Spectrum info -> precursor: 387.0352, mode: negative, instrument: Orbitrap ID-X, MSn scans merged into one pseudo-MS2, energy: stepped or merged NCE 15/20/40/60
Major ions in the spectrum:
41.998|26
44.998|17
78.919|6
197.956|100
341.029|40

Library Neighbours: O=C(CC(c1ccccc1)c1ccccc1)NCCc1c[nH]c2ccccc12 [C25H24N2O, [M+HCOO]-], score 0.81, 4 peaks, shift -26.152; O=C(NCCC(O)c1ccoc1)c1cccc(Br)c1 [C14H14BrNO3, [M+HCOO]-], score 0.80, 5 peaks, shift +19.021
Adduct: [M+HCOO]-
Formula: C17H15BrN2O
Fragments: 341.029 C17H14BrN2O-, 197.956 C7H5BrNO-, 78.919 Br-, 41.998 CNO-
Diagnostic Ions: 78.919 = bromide, 41.998 = cyanate
Rdbe: 11
Groups: amide; benzene ring; indole; aryl bromide
Smiles: Cc1cc2cc(CNC(=O)c3ccc(Br)cc3)ccc2[nH]1
